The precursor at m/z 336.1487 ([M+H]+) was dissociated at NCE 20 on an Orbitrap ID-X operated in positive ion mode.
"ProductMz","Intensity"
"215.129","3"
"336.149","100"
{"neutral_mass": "335.1416", "formula": "C15H21N5O2S", "fragments": "215.129 C12H15N4+", "smiles": "C1CCN(c2ncnc3c2ccn3C)CC1NS(=O)(=O)C1CC1"}
